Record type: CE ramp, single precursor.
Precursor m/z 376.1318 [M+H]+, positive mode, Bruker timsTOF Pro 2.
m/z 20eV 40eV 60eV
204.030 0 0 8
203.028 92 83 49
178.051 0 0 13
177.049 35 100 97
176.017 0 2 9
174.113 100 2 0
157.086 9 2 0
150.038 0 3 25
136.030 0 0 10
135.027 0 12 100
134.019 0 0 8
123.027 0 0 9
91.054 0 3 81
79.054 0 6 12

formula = C18H21N3O4S
smiles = COC(=O)CC1(NC(=O)Nc2ncc(-c3ccccc3)s2)CCOCC1
